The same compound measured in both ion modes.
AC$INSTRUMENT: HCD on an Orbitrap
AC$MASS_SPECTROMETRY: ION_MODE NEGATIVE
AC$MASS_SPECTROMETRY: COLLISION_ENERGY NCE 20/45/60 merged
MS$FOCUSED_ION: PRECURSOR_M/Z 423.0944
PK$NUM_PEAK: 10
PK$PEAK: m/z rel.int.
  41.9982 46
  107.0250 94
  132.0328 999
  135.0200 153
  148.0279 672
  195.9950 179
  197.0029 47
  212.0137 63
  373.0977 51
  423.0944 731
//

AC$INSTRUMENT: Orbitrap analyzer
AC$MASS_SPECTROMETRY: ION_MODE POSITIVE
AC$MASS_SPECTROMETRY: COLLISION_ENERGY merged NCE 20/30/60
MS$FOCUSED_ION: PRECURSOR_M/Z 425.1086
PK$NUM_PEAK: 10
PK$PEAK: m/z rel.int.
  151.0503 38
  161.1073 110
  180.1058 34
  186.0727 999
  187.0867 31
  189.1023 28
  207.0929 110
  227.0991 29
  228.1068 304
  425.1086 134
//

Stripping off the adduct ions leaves 424.1017 from 423.0944 as [M-H]-; 424.1013 from 425.1086 as [M+H]+.
{"formula": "C18H18F2N4O4S", "fragments": "from the [M-H]- precursor, 373.0977 C17H17N4O4S-; 212.0137 C7H6N3O3S-; 197.0029 C7H5N2O3S-; 195.9950 C7H4N2O3S-; 132.0328 C7H4N2O-", "smiles": "O=c1[nH]c2ccc(S(=O)(=O)N3CCN(c4ccccc4OC(F)F)CC3)cc2[nH]1"}
